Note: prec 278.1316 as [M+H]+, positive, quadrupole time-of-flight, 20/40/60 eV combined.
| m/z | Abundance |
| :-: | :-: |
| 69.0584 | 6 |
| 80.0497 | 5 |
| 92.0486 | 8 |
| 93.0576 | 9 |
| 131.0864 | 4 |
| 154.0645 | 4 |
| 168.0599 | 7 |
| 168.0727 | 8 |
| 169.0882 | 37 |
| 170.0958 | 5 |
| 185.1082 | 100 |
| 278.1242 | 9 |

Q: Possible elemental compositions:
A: C14H19N3OS (-2.0 ppm), C9H14F3N7 (-7.1 ppm), C11H17F6N (-7.9 ppm), C9H17ClFN7 (+9.1 ppm); 19 CHNOPSFCl formulas within 10 ppm
Q: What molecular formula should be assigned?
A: C14H19N3OS
Q: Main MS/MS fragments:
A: 93.0576 C6H7N+, 92.0486 C6H6N+, 69.0584 C4H7N+
Q: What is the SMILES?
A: Cc1cc(-c2csc(N3CCOCC3)n2)c(C)n1C
Q: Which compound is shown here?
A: 4-[4-(1,2,5-trimethyl-1H-pyrrol-3-yl)-1,3-thiazol-2-yl]morpholine
